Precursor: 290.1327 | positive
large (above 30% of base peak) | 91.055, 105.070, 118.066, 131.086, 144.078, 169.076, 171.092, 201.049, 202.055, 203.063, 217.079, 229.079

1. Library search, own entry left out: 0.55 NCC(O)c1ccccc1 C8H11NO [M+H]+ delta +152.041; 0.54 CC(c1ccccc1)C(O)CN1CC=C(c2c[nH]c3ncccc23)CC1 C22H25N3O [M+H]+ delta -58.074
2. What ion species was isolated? [M+H]+
3. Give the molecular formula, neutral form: C15H19N3OS
4. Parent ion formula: C15H20N3OS+
5. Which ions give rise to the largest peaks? 229.079 C13H13N2S+, 217.079 C12H13N2S+, 203.063 C11H11N2S+, 202.055 C11H10N2S+, 201.049 C11H9N2S+, 171.092 C11H11N2+, 105.070 C8H9+, 91.055 C7H7+
6. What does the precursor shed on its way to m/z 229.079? C2H7NO
7. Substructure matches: amide; thioether; benzene ring; imidazole
8. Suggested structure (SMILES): CC(Sc1nccn1-c1ccc(C(C)C)cc1)C(N)=O
9. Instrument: Bruker timsTOF Pro 2
10. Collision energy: 60 eV
11. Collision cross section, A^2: 170.0
